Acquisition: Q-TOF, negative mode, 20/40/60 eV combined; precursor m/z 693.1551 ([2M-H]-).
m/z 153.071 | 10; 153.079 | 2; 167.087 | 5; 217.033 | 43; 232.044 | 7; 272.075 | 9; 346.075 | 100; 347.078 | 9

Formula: C17H17NO5S
Smiles: O=C(O)C1(NS(=O)(=O)c2ccccc2-c2ccccc2)CCOC1
